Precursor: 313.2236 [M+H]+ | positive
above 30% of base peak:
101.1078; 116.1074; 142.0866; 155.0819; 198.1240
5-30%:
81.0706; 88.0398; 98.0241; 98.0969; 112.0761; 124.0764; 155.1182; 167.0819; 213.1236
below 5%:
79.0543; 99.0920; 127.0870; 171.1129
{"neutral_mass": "312.2161", "formula": "C15H28N4O3", "fragments": "198.1240 C9H16N3O2+, 167.0819 C8H11N2O2+, 155.0819 C7H11N2O2+, 142.0866 C7H12NO2+, 116.1074 C6H14NO+, 101.1078 C5H13N2+, 98.0969 C6H12N+, 81.0706 C6H9+", "smiles": "CN1CCN(C(=O)CCNC(=O)N2CCCC(CO)C2)CC1", "name": "3-(hydroxymethyl)-N-[3-(4-methylpiperazin-1-yl)-3-oxopropyl]piperidine-1-carboxamide", "instrument": "Bruker timsTOF Pro 2", "collision_energy": "40 eV", "ccs": "168.9"}
